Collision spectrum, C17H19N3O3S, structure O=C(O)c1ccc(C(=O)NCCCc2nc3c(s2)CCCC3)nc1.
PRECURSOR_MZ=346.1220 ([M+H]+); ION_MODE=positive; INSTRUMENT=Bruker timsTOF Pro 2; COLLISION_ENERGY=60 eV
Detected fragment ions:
Strong, above 30% of base peak: 152.0535 [C8H10NS+]; 180.0848 [C10H14NS+]
Medium, 5-30%: 122.0243 [C6H4NO2+]; 79.0553; 77.0395
Weak, below 5%: 178.0696 [C10H12NS+]; 85.0114; 111.0271
